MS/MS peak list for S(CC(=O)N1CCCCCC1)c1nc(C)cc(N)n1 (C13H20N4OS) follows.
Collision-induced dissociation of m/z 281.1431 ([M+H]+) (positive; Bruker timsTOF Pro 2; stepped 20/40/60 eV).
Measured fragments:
[95.0611 24] [C5H7N2+] [98.0972 2] [C6H12N+] [125.0177 2] [C5H5N2S+] [154.0443 52] [C6H8N3S+] [182.0391 100] [C7H8N3OS+]
[281.1436 11] [C13H21N4OS+]
